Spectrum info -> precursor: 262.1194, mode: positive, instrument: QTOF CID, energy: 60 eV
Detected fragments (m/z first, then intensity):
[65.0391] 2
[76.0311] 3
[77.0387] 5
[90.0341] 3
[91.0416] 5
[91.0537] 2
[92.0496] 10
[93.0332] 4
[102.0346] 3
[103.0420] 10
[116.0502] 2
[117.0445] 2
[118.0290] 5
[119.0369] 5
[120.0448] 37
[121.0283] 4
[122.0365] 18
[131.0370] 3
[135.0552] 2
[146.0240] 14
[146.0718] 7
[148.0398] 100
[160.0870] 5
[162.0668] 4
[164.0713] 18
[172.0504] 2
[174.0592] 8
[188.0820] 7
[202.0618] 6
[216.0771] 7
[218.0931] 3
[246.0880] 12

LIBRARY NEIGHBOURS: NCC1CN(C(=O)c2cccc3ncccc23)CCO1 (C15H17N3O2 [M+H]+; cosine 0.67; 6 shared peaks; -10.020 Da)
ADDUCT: [M+H]+
FORMULA: C13H15N3O3
SMILES: COc1ccc(-c2nnc3n2CCOC3)cc1OC
NAME: 3-(3,4-dimethoxyphenyl)-5H,6H,8H-[1,2,4]triazolo[3,4-c][1,4]oxazine
